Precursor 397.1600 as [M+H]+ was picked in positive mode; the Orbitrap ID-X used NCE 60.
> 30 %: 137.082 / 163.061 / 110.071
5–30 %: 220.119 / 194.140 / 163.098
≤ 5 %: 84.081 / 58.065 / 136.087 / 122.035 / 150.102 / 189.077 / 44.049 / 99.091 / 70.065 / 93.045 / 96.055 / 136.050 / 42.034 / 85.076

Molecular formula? C17H19F3N6O2
Rings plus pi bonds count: 10
In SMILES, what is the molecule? CN1CCN(c2cc(NC(=O)Nc3ccc(OC(F)(F)F)cc3)ncn2)CC1
